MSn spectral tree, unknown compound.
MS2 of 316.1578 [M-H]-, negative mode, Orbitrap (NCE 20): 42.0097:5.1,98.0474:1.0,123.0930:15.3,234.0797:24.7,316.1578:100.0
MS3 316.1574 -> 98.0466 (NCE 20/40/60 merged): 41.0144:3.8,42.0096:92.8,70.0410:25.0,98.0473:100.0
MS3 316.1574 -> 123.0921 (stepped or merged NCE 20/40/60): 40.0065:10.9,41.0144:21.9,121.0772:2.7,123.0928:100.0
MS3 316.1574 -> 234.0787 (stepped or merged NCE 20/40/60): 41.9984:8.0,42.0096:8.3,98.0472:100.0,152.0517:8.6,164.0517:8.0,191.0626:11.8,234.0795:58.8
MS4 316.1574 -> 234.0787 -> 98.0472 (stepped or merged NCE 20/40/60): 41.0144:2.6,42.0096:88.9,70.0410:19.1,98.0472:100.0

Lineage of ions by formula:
C16H19FN5O- -(C14H15FO)-> C2H4N5-
Question: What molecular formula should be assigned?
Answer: C16H20FN5O
Question: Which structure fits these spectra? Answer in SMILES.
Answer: C1CCCCC1n1nnnc1CNC(=O)Cc1ccc(F)cc1
